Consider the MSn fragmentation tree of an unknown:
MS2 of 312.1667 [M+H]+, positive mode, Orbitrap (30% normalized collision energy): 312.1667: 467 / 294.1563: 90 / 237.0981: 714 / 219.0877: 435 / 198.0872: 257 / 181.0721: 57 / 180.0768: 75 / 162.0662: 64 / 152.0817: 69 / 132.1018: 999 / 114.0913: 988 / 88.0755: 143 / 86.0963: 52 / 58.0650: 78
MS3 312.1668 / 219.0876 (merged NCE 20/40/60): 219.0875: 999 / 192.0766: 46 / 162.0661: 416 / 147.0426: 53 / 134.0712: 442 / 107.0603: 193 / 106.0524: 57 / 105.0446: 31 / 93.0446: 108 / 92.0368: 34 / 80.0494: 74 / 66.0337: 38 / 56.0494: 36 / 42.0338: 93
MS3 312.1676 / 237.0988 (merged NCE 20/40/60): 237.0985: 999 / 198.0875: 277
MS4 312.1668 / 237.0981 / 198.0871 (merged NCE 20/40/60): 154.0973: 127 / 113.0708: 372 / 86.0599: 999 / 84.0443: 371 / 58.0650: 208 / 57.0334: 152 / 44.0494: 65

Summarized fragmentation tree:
C13H22N5O4+, minus C3H11NO2 gives C10H11N4O2+
C13H22N5O4+, minus C3H9NO gives C10H13N4O3+, minus C2HN gives C8H12N3O3+
Question: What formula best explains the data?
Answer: C13H21N5O4
Question: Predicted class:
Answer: Purines and purine derivatives
Question: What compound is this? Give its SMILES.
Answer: CN(CCO)CC(O)Cn1cnc2c1c(=O)n(C)c(=O)n2C
Question: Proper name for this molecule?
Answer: Xanthinol
